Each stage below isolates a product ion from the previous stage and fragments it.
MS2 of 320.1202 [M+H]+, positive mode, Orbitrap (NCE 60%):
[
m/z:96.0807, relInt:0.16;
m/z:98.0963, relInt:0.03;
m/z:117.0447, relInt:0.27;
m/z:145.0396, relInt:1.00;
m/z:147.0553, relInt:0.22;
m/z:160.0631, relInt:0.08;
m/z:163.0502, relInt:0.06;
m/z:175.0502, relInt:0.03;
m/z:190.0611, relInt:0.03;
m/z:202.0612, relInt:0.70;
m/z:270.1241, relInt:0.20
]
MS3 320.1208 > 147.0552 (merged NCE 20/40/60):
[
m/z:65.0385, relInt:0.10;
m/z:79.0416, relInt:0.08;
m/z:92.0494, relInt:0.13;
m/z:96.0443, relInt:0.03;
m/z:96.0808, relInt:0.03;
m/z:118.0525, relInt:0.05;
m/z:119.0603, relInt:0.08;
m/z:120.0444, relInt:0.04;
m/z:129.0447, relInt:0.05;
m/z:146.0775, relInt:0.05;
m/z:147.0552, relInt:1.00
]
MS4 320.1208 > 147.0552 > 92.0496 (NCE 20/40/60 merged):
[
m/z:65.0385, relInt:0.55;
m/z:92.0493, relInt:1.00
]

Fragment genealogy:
C16H16F2N3O2+ -(C8H9F2NO)-> C8H7N2O+ -(C2HNO)-> C6H6N+
1. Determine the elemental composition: C16H15F2N3O2
2. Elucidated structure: O=C(c1cc2ccncc2c(=O)[nH]1)N1CCC2(CC1)CC2(F)F
